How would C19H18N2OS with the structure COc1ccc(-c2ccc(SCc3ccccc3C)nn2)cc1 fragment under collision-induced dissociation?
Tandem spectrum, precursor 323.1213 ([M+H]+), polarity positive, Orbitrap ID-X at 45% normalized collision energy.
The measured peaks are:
[105.0694, 100]
[219.0587, 54]
[218.0508, 14]
[323.1211, 2]
